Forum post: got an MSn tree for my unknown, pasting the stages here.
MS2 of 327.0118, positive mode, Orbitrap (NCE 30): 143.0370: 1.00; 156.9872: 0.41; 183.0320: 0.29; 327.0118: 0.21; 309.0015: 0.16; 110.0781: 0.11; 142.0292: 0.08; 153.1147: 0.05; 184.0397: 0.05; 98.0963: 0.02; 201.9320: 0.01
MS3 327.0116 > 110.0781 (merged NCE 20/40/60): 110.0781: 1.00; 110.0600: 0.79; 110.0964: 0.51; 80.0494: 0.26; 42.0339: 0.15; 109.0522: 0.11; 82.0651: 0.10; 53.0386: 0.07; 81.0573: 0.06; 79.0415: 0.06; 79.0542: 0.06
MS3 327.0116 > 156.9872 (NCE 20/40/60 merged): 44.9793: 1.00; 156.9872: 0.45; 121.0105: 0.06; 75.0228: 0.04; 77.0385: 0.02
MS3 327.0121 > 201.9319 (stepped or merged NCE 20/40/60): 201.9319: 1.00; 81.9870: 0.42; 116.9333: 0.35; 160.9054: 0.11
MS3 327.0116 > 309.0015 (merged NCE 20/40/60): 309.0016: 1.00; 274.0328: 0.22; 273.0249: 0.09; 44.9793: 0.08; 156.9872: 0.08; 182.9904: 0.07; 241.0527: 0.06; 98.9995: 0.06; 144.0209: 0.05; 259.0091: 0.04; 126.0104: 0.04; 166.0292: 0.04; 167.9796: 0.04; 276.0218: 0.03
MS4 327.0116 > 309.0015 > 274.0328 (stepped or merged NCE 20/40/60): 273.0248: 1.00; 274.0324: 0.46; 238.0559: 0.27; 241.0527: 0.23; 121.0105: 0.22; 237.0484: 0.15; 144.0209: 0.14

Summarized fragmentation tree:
C14H13Cl2N2OS+ -(C7H7ClN2O)-> C7H6ClS+
C14H13Cl2N2OS+ -(H2O)-> C14H11Cl2N2S+ -(Cl)-> C14H11ClN2S+
Adduct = [M+H]+
Formula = C14H12Cl2N2OS
Smiles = c1(SCC(=O)Nc2ccc(Cl)c(C)n2)ccc(Cl)cc1
